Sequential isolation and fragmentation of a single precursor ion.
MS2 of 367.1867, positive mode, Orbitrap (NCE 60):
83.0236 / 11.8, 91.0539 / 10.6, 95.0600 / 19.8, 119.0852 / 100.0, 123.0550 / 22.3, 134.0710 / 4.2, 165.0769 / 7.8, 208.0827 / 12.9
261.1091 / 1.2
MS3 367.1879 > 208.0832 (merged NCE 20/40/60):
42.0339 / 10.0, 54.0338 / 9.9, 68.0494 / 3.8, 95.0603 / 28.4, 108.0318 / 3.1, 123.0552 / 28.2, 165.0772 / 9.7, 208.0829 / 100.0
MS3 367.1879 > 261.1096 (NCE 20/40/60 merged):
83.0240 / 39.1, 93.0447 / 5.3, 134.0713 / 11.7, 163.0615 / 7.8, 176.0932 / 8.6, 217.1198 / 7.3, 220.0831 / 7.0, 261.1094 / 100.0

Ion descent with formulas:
C19H23N6O2+ -(C11H13N)-> C8H10N5O2+
C19H23N6O2+ -(C8H10)-> C11H13N6O2+
Adduct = [M]+
Formula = C19H23N6O2+
Name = 7-[(2,5-dimethylphenyl)methyl]-3,4,9-trimethyl-5,7,9-trihydro-1H,4H-1,2,4-tria zino[4,3-h]purine-6,8-dione
Smiles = CC1=NNC2=[N+](C1C)C1C(=O)N(Cc3cc(C)ccc3C)C(=O)N(C)C1=N2
